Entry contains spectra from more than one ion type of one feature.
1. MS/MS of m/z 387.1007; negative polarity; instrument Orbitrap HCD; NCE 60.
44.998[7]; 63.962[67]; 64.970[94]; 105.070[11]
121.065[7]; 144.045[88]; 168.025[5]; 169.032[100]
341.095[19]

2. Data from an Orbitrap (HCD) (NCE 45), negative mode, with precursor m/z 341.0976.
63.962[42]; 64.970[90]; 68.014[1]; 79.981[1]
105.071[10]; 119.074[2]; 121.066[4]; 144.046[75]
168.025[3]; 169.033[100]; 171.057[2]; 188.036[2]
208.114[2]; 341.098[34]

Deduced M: 342.1025 from 387.1007 as [M+HCOO]-, 342.1049 from 341.0976 as [M-H]-.
Formula	C18H18N2O3S
Fragments	from the [M-H]- precursor, 169.033 C8H9O2S-, 144.046 C9H6NO-, 105.071 C8H9-, 64.970 HO2S-, 63.962 O2S-
Smiles	Cc1ccc(S(=O)(=O)NCc2cncc(-c3ccco3)c2)cc1C
